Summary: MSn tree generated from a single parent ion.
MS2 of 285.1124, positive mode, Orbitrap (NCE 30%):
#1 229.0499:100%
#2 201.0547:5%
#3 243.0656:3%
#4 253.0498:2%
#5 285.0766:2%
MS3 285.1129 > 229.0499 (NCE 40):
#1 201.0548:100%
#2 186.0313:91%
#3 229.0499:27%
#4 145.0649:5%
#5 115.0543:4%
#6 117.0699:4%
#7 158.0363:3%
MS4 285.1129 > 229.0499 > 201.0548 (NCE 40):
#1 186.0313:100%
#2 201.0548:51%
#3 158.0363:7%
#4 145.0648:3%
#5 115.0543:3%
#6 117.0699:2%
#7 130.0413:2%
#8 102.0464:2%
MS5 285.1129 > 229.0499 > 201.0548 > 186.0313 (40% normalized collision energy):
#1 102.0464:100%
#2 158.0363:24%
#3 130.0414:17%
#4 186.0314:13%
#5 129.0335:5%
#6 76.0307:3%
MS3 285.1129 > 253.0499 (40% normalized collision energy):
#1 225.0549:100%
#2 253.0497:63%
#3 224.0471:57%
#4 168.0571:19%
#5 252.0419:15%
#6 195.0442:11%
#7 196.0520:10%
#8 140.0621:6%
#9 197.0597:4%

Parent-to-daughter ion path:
C17H17O4+ -(C4H8)-> C13H9O4+ -(CO)-> C12H9O3+ -(CH3)-> C11H6O3+
C17H17O4+ -(C2H8)-> C15H9O4+
- Anyone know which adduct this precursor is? [M+H]+
- Which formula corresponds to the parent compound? C17H16O4
- What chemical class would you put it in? Furanocoumarins
- SMILES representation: COc1c2ccoc2c(CC=C(C)C)c2oc(=O)ccc12
- Identify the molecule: Swietenocoumarin B
